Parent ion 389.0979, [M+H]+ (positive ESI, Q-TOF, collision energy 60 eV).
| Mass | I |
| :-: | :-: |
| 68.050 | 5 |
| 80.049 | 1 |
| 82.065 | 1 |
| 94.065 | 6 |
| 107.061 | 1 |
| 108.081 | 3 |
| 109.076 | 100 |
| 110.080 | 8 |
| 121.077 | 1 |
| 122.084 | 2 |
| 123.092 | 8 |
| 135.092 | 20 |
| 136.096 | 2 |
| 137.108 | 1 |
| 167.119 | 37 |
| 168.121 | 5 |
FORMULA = C18H21BrN4O
SMILES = COCCn1nc(C)c(CNc2ccnc3cc(Br)ccc23)c1C
